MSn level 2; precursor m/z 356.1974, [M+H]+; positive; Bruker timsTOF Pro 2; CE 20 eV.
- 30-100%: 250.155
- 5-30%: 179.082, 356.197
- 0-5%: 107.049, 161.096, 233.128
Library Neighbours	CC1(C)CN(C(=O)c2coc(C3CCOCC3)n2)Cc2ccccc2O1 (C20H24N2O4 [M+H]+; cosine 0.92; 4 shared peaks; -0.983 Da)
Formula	C20H25N3O3
Fragments	250.155 C13H20N3O2+, 179.082 C9H11N2O2+
Smiles	CC1Cc2c(C(=O)N3Cc4ccccc4OC(C)(C)C3)n[nH]c2C(C)O1
